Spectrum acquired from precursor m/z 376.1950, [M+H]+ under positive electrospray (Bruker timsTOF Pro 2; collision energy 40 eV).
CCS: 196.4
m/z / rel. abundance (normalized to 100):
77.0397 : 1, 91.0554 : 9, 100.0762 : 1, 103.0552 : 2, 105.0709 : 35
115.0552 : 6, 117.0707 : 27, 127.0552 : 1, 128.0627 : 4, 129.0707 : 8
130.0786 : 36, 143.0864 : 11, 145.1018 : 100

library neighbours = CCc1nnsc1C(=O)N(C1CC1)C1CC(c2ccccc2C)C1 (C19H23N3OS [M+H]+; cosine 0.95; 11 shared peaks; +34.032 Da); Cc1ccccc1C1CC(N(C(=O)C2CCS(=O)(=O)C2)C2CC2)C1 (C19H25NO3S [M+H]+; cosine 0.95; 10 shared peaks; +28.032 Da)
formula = C21H29NO3S
fragments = 145.1018 C11H13+, 143.0864 C11H11+, 130.0786 C10H10+, 129.0707 C10H9+, 117.0707 C9H9+, 115.0552 C9H7+, 105.0709 C8H9+, 91.0554 C7H7+
smiles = Cc1ccccc1C1CC(N(C(=O)CS(=O)(=O)C2CCCC2)C2CC2)C1
name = 2-(cyclopentanesulfonyl)-N-cyclopropyl-N-[3-(2-methylphenyl)cyclobutyl]acetamide
